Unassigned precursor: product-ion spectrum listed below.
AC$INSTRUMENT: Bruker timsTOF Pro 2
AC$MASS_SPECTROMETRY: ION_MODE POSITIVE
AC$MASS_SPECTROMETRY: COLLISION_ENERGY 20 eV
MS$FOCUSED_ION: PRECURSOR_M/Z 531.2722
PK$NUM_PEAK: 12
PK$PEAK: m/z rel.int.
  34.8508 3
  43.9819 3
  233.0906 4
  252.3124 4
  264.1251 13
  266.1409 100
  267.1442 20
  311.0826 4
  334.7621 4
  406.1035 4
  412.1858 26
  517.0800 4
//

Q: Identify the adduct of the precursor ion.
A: [2M+H]+
Q: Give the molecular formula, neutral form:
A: C14H19NO4
Q: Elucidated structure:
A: Cc1cc(C)c(C(=O)O)cc1NC(=O)COC(C)C
Q: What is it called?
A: 2,4-dimethyl-5-[2-(propan-2-yloxy)acetamido]benzoic acid
